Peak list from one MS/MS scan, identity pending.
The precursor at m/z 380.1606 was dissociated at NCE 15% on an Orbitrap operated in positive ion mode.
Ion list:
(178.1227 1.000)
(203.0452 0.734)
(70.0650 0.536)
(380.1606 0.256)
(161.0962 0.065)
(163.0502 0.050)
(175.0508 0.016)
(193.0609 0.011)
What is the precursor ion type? [M+H]+
Formula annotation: C21H21N3O4
Molecular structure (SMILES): COc1ccc(C2CCCN2C(=O)Cn2c(=O)[nH]c3ccccc3c2=O)cc1
